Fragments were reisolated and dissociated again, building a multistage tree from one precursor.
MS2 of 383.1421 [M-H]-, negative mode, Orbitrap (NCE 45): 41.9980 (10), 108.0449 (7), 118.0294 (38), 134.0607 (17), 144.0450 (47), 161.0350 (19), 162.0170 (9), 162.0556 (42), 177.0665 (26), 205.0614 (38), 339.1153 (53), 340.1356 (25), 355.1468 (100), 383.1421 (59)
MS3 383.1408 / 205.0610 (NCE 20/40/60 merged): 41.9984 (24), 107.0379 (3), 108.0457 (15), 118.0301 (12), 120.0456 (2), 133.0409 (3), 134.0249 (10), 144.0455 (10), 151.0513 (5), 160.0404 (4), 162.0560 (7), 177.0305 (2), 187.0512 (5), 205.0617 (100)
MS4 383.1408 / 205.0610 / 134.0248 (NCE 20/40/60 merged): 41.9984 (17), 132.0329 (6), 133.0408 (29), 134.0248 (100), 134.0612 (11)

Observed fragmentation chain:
C21H20FN2O4-, minus C11H11FO gives C10H9N2O3-, minus C3H5NO gives C7H4NO2-
formula: C21H21FN2O4
smiles: CC1Oc2c(cccc2C(=O)NC2(c3ccc(F)cc3)CCOCC2)NC1=O
